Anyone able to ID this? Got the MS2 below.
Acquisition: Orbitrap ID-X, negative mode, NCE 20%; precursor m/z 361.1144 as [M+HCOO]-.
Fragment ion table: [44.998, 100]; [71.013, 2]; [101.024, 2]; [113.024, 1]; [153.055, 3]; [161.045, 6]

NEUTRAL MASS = 316.1158
PRECURSOR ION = C15H21O10-
FRAGMENTS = 161.045 C6H9O5-; 153.055 C8H9O3-; 44.998 CHO2-
FORMULA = C14H20O8
RDBE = 5
CLASS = Organooxygen compounds / Carbohydrates and carbohydrate conjugates
GROUPS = alcohol; methoxy; glycoside; benzene ring
SMILES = COc1ccc(OC2OC(CO)C(O)C(O)C2O)cc1OC
NAME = 3,4-Dimethoxyphenyl beta-D-glucoside
